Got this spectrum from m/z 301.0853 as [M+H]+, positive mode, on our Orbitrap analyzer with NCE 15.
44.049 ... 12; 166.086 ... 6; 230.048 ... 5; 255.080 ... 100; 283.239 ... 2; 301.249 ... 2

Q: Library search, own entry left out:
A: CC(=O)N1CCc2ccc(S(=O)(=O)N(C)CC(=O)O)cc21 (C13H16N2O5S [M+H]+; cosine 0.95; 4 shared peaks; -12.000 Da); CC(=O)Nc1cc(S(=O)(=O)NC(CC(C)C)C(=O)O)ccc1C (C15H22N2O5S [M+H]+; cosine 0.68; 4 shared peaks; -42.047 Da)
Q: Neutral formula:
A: C12H16N2O5S
Q: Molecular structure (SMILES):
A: CC(=O)Nc1ccc(C)c(S(=O)(=O)N(C)CC(=O)O)c1
